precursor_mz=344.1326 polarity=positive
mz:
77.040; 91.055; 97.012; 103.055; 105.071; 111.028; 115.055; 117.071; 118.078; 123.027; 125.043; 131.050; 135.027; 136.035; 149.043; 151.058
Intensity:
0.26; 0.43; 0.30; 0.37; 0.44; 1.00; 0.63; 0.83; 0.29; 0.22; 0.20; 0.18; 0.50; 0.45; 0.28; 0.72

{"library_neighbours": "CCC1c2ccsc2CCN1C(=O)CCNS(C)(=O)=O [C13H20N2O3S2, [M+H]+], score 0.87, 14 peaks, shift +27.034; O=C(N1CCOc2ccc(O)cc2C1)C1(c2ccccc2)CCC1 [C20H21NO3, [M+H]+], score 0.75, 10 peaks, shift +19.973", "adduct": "[M+H]+", "formula": "C19H21NO3S", "fragments": "151.058 C9H11S+, 117.071 C9H9+, 111.028 C6H7S+", "smiles": "Cc1ccc(C2CCCN2C(=O)CCc2ccc(C(=O)O)cc2)s1", "instrument": "Bruker timsTOF Pro 2", "collision_energy": "60 eV", "ccs": "183.5"}
